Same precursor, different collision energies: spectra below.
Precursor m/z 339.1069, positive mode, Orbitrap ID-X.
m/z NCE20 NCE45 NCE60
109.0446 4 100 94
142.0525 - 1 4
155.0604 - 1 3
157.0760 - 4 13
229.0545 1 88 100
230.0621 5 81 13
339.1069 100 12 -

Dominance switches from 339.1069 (C18H16FN4S+) to 229.0545 (C11H9N4S+) across the collision energy range.
1. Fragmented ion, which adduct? [M+H]+
2. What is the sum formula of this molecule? C18H15FN4S
3. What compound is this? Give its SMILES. Cn1c(SCc2ccc(F)cc2)nnc1-c1c[nH]c2ccccc12
